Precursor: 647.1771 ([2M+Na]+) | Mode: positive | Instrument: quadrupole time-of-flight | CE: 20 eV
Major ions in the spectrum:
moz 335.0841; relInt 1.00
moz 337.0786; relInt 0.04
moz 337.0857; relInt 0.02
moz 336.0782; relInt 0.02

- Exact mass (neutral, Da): 312.0944
- What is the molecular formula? C14H17FN2O3S
